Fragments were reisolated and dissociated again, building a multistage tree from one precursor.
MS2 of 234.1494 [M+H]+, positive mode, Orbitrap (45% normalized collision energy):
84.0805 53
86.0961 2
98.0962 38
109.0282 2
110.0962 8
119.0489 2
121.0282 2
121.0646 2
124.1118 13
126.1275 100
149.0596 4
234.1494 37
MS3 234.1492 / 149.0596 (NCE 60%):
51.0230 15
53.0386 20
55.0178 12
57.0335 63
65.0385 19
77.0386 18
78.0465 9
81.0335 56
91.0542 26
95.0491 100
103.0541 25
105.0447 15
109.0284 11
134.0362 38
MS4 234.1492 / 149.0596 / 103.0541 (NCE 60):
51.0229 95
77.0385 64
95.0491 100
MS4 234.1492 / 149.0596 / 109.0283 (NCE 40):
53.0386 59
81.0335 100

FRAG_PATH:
C14H20NO2+, minus C5H11N gives C9H9O2+, minus CH2O2 gives C8H7+
C14H20NO2+, minus C5H11N gives C9H9O2+, minus C3H4 gives C6H5O2+
Which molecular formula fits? C14H19NO2
Structure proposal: c1ccc2c(c1)OCC(CN1CCCCC1)O2
Best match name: Piperoxan
